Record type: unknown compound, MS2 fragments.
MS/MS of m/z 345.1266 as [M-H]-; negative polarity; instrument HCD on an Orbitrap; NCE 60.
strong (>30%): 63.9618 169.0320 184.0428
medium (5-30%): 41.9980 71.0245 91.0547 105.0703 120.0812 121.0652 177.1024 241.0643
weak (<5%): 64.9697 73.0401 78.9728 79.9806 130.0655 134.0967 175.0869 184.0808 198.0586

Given [M-H]-, one obtains M = 345.1266 + 1.0073 = 346.1339 Da.
With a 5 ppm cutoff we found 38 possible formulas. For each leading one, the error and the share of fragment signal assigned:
C12H23N6O2PS -0.6 ppm, 97%
C18H22N2O3S -3.6 ppm, 100%
C9H24FN6O3PS -3.9 ppm, 100%
Candidate C18H22N2O3S preferred (-3.6 ppm, RDBE 9); candidates such as C9H24FN6O3PS achieve the same coverage only with more heteroatom kinds.
Here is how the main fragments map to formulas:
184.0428 C8H10NO2S-, loss of C10H11NO
169.0320 C8H9O2S-, loss of C10H12N2O
120.0812 C8H10N-, loss of C10H11NO3S
91.0547 C7H7-, loss of C11H14N2O3S
63.9618 O2S-, loss of C18H21N2O
Candidate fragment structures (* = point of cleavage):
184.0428 *NS(=O)(=O)c1cc(C)ccc1C
169.0320 *S(=O)(=O)c1cc(C)ccc1C
120.0812 *NCCc1ccccc1
91.0547 *Cc1ccccc1
Record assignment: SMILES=Cc1ccc(C)c(S(=O)(=O)NCC(=O)NCCc2ccccc2)c1; formula=C18H22N2O3S
